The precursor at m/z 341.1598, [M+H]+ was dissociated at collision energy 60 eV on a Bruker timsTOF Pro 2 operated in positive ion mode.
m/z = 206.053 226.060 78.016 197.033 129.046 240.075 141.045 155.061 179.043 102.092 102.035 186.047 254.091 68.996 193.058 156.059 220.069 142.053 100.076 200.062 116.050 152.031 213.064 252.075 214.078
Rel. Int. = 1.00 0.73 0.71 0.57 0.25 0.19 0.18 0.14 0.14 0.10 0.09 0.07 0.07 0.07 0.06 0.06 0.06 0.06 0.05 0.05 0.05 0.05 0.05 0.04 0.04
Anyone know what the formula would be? C16H19F3N4O
Enter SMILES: OCCN1CCCN(c2nc(C(F)(F)F)nc3ccccc23)CC1
